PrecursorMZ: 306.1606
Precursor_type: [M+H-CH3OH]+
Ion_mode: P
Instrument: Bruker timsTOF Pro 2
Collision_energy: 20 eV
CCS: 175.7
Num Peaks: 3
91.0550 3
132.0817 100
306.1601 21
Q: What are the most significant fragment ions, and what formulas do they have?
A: 132.0817 C9H10N+; 91.0550 C7H7+
Q: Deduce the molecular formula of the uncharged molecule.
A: C20H23N3O2
Q: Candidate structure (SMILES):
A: COCc1ccccc1NC(C)c1nnc(-c2ccc(C)c(C)c2)o1
Q: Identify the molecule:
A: N-{1-[5-(3,4-dimethylphenyl)-1,3,4-oxadiazol-2-yl]ethyl}-2-(methoxymethyl)aniline
